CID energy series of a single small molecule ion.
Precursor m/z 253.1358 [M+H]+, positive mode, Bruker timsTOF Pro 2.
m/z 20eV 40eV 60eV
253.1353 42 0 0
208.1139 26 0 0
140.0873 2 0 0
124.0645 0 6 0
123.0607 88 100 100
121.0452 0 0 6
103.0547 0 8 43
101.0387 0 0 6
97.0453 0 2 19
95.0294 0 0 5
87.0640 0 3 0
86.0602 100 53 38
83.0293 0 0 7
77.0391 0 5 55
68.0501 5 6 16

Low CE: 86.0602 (C4H8NO+) most intense. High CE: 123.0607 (C8H8F+) most intense.
Formula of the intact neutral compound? C13H17FN2O2
2D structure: Cc1cc(CNC(=O)C2CC(O)CN2)ccc1F
